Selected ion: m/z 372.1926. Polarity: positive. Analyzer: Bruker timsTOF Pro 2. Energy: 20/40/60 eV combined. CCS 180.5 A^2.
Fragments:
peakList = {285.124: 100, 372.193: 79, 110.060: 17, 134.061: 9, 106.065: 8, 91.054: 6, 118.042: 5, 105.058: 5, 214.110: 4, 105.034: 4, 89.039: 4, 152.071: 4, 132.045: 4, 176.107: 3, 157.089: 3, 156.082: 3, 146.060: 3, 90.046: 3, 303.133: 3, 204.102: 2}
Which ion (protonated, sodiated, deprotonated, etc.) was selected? [M+H]+
Monoisotopic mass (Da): 371.1845
Composition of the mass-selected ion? C20H26N3O4+
For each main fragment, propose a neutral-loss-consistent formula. 285.124 C16H17N2O3+; 134.061 C8H8NO+; 110.060 C6H8NO+; 106.065 C7H8N+; 91.054 C7H7+
The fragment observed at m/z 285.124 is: C16H17N2O3+
Which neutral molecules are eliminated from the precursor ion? C4H9NO (morpholine) to 285.124
Which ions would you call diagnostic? 105.034 = benzoyl, 91.054 = benzyl/tropylium
Which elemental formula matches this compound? C20H25N3O4
How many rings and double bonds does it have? 10
Substructures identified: amide, benzene ring, morpholine
Inferred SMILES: c1(C)noc(C)c1CCC(=O)NCc1ccc(C(=O)N2CCOCC2)cc1
